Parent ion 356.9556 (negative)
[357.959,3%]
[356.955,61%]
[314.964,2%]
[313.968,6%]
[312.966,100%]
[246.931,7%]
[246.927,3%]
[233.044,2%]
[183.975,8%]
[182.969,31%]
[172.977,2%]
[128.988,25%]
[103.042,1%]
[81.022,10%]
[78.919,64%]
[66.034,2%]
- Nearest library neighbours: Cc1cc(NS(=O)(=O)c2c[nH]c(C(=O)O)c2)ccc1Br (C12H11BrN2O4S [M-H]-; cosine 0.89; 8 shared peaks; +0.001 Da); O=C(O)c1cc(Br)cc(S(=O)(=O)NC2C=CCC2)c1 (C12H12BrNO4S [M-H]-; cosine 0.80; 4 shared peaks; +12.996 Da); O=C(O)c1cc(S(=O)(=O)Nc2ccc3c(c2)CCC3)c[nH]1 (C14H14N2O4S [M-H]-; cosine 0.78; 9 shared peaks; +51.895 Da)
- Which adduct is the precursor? [M-H]-
- Neutral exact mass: 357.9623
- Based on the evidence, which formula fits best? C12H11BrN2O4S
- Ion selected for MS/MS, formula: C12H10BrN2O4S-
- Which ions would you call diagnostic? 78.919 = bromide
- Structural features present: carboxylic acid, aniline nitrogen, sulfonamide, benzene ring, aryl bromide
- Report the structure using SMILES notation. c1cc(C)cc(Br)c1NS(=O)(=O)c1c[nH]c(C(=O)O)c1
- Instrument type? Bruker timsTOF Pro 2
- Energy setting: 20/40/60 eV combined
- Collision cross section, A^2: 166.0
